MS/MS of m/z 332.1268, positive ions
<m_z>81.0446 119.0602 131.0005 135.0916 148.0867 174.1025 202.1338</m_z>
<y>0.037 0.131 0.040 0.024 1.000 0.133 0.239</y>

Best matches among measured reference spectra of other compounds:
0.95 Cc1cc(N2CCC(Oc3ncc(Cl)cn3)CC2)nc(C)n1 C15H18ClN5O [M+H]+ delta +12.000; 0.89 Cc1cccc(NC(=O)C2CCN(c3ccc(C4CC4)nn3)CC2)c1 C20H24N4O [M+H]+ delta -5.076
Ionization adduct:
[M+H]+
Give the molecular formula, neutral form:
C16H18ClN5O
Write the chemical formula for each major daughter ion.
202.1338 C12H16N3+, 174.1025 C10H12N3+, 148.0867 C8H10N3+, 131.0005 C4H4ClN2O+, 119.0602 C7H7N2+, 81.0446 C4H5N2+
What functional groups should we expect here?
piperidine, pyrimidine, aryl chloride
Suggested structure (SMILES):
Clc1cnc(OC2CCN(c3ccnc(C4CC4)n3)CC2)nc1
Instrument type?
Orbitrap ID-X
Collision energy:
60% (normalized)
